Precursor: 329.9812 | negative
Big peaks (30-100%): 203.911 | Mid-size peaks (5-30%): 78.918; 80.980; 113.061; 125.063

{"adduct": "[M-H]-", "formula": "C12H14BrNO3S", "fragments": "203.911 C5H3BrNOS-, 113.061 C6H9O2-, 80.980 C4HS-, 78.918 Br-", "smiles": "OC(=O)C(CNC(=O)c1csc(Br)c1)CC1CC1", "instrument": "Bruker timsTOF Pro 2", "collision_energy": "40 eV", "ccs": "170.7"}
